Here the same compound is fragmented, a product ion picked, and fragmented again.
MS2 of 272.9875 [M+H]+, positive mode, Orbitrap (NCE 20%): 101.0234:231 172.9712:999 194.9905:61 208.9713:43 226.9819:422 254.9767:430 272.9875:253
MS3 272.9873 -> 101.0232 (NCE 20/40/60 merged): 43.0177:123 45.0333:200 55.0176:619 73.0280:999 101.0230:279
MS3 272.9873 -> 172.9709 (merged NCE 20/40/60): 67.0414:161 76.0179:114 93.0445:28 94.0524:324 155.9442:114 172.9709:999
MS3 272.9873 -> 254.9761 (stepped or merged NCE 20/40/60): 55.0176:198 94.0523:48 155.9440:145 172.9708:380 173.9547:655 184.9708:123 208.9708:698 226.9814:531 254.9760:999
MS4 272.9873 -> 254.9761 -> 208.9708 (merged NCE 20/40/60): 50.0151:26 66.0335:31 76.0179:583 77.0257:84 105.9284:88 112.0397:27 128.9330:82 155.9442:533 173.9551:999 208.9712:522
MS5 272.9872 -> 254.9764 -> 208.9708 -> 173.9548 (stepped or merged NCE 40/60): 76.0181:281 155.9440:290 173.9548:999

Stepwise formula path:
C9H10BrN2O3+ -(C5H5BrN2)-> C4H5O3+
C9H10BrN2O3+ -(C4H4O3)-> C5H6BrN2+
C9H10BrN2O3+ -(H2O)-> C9H8BrN2O2+ -(CH2O2)-> C8H6BrN2+
1. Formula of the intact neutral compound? C9H9BrN2O3
2. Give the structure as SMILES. O=C(O)CCC(=O)Nc1ccc(Br)cn1
3. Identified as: Bikinin
